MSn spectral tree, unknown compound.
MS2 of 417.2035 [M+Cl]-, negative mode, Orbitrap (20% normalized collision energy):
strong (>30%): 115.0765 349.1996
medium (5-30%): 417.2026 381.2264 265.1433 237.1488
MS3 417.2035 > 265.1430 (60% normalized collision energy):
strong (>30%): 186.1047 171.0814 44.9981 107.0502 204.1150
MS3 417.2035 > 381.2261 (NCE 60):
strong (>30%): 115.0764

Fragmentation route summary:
C21H34ClO6- -(C6H13ClO2)-> C15H21O4-
C21H34ClO6- -(ClH)-> C21H33O6-
FORMULA	C21H34O6
CLASS	Naphthofurans
SMILES	O=C(CCCCC)OC1C=C2COC(O)C2(O)C2(C)C(O)CCC(C)(C)C12
